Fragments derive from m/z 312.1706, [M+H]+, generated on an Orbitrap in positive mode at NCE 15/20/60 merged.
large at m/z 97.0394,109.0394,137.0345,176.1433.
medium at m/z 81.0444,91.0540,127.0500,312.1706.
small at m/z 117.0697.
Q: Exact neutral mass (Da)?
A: 311.1634
Q: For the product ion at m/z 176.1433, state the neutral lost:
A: C6H4N2O2
Q: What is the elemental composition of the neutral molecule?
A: C18H21N3O2
Q: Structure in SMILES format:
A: c1ccccc1CC1CCN(C(=O)Cn2ncccc2=O)CC1
